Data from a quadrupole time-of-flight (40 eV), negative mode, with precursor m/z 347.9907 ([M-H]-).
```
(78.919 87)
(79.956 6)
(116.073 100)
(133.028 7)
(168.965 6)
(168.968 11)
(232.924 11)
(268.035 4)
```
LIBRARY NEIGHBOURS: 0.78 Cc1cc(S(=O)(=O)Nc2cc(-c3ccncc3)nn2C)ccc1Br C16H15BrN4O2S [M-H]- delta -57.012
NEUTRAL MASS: 348.9983
FORMULA: C12H16BrNO4S
FRAGMENTS: 168.965 C7H6Br-; 116.073 C5H10NO2-; 79.956 O3S-; 78.919 Br-
DIAGNOSTIC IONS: 78.919 = bromide
SMILES: O=S(=O)(Cc1ccc(Br)cc1)N(CCC)CC(=O)O
NAME: 2-[N-propyl(4-bromophenyl)methanesulfonamido]acetic acid
